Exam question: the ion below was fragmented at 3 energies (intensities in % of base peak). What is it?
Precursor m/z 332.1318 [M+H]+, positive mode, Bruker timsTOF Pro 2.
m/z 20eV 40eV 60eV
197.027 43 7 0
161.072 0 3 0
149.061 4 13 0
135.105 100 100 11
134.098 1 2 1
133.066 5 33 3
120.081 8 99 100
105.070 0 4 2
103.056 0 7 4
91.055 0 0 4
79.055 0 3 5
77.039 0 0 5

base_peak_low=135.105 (C9H13N+); base_peak_high=120.081 (C8H10N+)
fragments	197.027 C9H9O3S+; 135.105 C9H13N+; 133.066 C9H9O+; 120.081 C8H10N+
formula	C18H21NO3S
smiles	CCc1cccc(C)c1NS(=O)(=O)c1ccc2c(c1)CC(C)O2
